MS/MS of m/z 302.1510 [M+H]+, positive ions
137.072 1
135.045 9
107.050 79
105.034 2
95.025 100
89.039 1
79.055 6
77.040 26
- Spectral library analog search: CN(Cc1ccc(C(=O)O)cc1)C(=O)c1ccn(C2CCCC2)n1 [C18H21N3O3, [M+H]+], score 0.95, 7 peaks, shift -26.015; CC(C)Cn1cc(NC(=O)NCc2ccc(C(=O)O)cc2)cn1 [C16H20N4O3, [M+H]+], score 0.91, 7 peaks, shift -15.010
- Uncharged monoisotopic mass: 301.1426
- Candidate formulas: C13H26ClF2NS (-1.8 ppm), C16H19N3O3 (+3.6 ppm), C12H25ClFNO4 (-6.3 ppm), C11H20ClN7O (+6.4 ppm), C13H20F5NO (-9.2 ppm); 30 CHNOPSFCl formulas within 10 ppm
- Top-ranked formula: C16H19N3O3
- What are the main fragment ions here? 135.045 C8H7O2+; 107.050 C7H7O+; 95.025 C4H3N2O+; 79.055 C6H7+; 77.040 C6H5+
- Peaks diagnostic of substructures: 77.040 = phenyl
- Please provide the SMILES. n1(C(C)C)ccc(C(=O)N(C)Cc2ccc(C(=O)O)cc2)n1
- Instrument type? Bruker timsTOF Pro 2
- Energy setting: 60 eV
